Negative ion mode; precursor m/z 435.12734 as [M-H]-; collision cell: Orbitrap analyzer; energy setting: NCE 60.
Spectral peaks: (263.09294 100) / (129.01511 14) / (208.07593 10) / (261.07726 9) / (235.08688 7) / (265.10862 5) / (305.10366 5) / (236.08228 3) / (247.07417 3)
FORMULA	C23H18F2N4O3
SMILES	O=C(COc1ccc(F)c(F)c1)N1CCc2c(nc3cc(-c4ccccc4)[nH]n3c2=O)C1
